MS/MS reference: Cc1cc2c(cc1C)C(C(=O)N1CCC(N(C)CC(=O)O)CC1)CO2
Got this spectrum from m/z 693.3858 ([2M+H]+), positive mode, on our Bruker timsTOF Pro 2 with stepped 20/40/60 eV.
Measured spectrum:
strong (>30%): 347.198
medium (5-30%): 258.148 147.081 84.081
weak (<5%): 216.101
